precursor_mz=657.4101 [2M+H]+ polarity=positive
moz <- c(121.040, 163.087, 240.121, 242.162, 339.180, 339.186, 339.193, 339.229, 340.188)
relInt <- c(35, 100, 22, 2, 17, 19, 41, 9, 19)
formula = C17H24N6O
smiles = CC(C)Nc1ccc(C(=O)N2CCC(Cn3ccnn3)CC2)cn1
name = N-(propan-2-yl)-5-{4-[(1H-1,2,3-triazol-1-yl)methyl]piperidine-1-carbonyl}pyridin-2-amine
instrument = Bruker timsTOF Pro 2
collision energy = 60 eV
ccs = 247.3
